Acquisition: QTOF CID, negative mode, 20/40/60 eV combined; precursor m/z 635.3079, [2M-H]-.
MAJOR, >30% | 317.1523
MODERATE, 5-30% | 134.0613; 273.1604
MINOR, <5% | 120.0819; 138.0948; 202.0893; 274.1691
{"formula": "C17H22N2O4", "fragments": "317.1523 C17H21N2O4-; 273.1604 C16H21N2O2-; 134.0613 C8H8NO-", "smiles": "Cc1ccccc1C(=O)NC1CCN(C(C(=O)O)C(C)C)C1=O"}
